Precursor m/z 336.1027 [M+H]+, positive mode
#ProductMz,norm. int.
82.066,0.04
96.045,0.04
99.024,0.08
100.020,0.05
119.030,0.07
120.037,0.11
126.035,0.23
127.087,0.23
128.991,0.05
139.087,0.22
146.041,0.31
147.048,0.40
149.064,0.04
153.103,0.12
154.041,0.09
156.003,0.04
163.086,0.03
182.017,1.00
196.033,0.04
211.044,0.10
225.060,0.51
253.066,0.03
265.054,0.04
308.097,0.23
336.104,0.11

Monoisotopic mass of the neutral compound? 335.0949. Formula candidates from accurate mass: C15H15ClFN5O (+1.5 ppm), C9H18N7O3PS (+7.4 ppm), C12H25Cl2FNO2P (-8.9 ppm); 77 CHNOPSFCl formulas within 10 ppm. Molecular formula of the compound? C15H15ClFN5O. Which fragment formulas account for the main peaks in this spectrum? 139.087 C7H11N2O+; 128.991 C6H3ClF+; 127.087 C6H11N2O+; 96.045 C5H6NO+. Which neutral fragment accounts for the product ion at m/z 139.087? C8H5ClFN3. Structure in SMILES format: Cc1cc(CN(C)Cc2cn(-c3ccc(F)c(Cl)c3)nn2)no1. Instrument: Bruker timsTOF Pro 2. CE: stepped 20/40/60 eV. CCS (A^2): 180.8.
